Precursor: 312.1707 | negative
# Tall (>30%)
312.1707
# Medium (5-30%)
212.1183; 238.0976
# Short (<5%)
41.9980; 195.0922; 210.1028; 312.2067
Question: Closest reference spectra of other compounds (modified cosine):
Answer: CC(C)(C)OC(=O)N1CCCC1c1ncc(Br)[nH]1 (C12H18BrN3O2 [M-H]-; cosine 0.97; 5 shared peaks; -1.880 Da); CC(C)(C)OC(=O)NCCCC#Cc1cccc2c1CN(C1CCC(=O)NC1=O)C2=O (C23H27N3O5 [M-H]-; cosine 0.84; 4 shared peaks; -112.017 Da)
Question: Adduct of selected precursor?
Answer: [M-H]-
Question: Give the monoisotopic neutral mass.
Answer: 313.1790
Question: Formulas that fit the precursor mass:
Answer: C15H27ClF3N (-1.4 ppm), C11H20FN9O (+1.6 ppm), C18H23N3O2 (-3.4 ppm); 13 CHNOPSFCl formulas within 5 ppm
Question: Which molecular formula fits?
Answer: C18H23N3O2
Question: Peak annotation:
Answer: 238.0976 C14H12N3O-; 212.1183 C13H14N3-; 41.9980 CNO-
Question: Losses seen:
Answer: C5H8O2 (a Boc group, as isobutene + CO2) to 212.1183
Question: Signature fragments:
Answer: 41.9980 = cyanate
Question: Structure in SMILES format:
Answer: CC(C)(C)OC(=O)N1CCCC1c1ncc(-c2ccccc2)[nH]1
Question: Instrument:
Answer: Orbitrap ID-X
Question: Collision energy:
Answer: NCE 20%
